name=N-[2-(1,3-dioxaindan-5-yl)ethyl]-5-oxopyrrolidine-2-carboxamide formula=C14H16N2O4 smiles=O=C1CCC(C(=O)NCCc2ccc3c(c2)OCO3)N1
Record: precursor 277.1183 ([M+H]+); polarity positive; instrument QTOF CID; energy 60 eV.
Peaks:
5-30%:
65.0389 / 84.0447 / 119.0506 / 149.0597
above 30% of base peak:
91.0546
